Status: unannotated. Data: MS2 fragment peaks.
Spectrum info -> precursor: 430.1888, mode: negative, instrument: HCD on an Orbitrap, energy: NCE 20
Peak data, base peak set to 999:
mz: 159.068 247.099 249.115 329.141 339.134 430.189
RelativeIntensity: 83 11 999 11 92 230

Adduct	[M-H]-
Neutral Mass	431.1957
Precursor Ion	C24H24N5O3-
Formula	C24H25N5O3
Rdbe	15
Groups	amide, methoxy, benzene ring, pyrimidine
Smiles	COCCNC(=O)Cc1c(C)n(Cc2ccccc2)c2nc(-c3ccccc3)nn2c1=O
Name	2-{4-BENZYL-5-METHYL-7-OXO-2-PHENYL-4H,7H-[1,2,4]TRIAZOLO[1,5-A]PYRIMIDIN-6-YL}-N-(2-METHOXYETHYL)ACETAMIDE
